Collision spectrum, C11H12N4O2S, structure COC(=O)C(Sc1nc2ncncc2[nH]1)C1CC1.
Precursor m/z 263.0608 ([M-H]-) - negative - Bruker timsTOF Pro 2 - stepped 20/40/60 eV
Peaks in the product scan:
81.9760	36
90.0107	31
92.0261	59
95.9792	120
119.0360	785
122.9895	233
143.0367	49
148.9929	88
150.0007	694
151.0083	332
169.0522	34
175.0085	619
203.0035	357
203.0406	106
231.0347	999
263.0613	120
Collision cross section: 160.4
